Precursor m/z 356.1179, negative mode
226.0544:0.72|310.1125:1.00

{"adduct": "[M+HCOO]-", "neutral_mass": "311.1191", "formula": "C15H21NO4S", "groups": "amide, sulfone, alcohol, benzene ring", "smiles": "CCc1ccc(C(=O)NC2CC(C)(O)C2)cc1S(C)(=O)=O", "instrument": "Bruker timsTOF Pro 2", "collision_energy": "20 eV", "ccs": "182.8"}
